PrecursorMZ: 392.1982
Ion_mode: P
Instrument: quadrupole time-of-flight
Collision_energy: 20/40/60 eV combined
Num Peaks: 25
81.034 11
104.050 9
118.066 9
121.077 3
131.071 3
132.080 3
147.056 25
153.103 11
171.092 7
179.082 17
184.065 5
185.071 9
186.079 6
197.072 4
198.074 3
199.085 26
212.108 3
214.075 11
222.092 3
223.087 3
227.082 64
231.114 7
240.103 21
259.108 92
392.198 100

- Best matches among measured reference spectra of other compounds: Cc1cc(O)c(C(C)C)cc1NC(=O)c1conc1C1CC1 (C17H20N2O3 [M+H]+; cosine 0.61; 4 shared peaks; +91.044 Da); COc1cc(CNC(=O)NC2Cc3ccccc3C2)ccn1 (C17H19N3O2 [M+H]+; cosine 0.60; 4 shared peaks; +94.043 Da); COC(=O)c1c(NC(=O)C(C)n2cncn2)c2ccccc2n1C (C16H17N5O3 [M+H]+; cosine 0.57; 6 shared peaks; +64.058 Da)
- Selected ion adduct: [M+H]+
- Neutral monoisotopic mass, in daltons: 391.1896
- Determine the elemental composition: C23H25N3O3
- Precursor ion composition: C23H26N3O3+
- Annotate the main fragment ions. 259.108 C14H15N2O3+; 240.103 C15H14NO2+; 227.082 C13H11N2O2+; 214.075 C12H10N2O2+; 179.082 C9H11N2O2+; 153.103 C8H13N2O+; 147.056 C8H7N2O+; 81.034 C5H5O+
- Identify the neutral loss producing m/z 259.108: C9H11N
- In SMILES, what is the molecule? COCCc1ccnc(NC(=O)c2occc2CN2c3ccccc3CC2C)c1
